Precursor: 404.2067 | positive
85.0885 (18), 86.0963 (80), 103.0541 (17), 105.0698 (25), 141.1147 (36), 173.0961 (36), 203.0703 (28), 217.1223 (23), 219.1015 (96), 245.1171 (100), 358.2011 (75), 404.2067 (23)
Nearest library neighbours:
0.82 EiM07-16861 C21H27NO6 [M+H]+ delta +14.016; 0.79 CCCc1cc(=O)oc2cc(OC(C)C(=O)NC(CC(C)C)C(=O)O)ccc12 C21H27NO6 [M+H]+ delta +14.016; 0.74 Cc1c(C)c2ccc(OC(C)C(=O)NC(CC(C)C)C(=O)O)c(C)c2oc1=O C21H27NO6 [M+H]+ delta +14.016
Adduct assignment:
[M+H]+
Candidate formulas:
C22H29NO6 (-0.2 ppm), C20H31F2NO3S (+0.4 ppm), C12H27F2N7O6 (+0.8 ppm), C14H32F2N5O2PS (+2.9 ppm); 39 CHNOPSFCl formulas within 5 ppm
What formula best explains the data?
C22H29NO6
Assign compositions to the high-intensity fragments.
358.2011 C21H28NO4+; 245.1171 C15H17O3+; 219.1015 C13H15O3+; 217.1223 C14H17O2+; 203.0703 C12H11O3+; 173.0961 C12H13O+; 141.1147 C8H15NO+; 86.0963 C5H12N+
Neutral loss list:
CH2O2 (formic acid (or H2O + CO)) to 358.2011
Identify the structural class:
Organic acids and derivatives / Carboxylic acids and derivatives
Which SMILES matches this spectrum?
CCCc1cc(=O)oc2c(C)c(OC(C)C(=O)NC(C(=O)O)C(C)CC)ccc12
Name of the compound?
EiM07-16925
Instrument:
Orbitrap ID-X, MSn scans merged into one pseudo-MS2
Which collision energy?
stepped or merged NCE 20/30/40/60
